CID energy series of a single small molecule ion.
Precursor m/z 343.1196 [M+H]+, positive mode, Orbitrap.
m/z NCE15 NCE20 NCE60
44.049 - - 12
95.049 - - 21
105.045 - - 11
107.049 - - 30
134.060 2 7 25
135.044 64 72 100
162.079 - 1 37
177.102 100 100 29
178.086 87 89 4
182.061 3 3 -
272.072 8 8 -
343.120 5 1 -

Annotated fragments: 178.086 C10H12NO2+, 135.044 C8H7O2+, 134.060 C8H8NO+, 107.049 C7H7O+, 95.049 C6H7O+, 44.049 C2H6N+
Molecular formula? C17H15FN4O3
Inferred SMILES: COc1ccccc1C(=O)NCCn1nnc2ccc(F)cc2c1=O
